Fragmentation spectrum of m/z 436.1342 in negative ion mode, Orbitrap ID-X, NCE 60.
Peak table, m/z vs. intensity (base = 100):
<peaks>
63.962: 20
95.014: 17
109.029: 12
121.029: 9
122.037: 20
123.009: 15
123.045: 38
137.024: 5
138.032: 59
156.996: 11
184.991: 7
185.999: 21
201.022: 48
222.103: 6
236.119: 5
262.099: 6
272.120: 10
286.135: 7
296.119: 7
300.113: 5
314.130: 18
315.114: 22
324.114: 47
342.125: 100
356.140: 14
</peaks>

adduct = [M-H]-
formula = C23H23N3O4S
groups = methoxy, aniline nitrogen, sulfonamide, benzene ring, pyridine, imidazole
smiles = COc1ccc(S(=O)(=O)Nc2cc(-c3cn4ccc(C)cc4n3)ccc2C)cc1OC
name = 3,4-DIMETHOXY-N-(2-METHYL-5-{7-METHYLIMIDAZO[1,2-A]PYRIDIN-2-YL}PHENYL)BENZENE-1-SULFONAMIDE
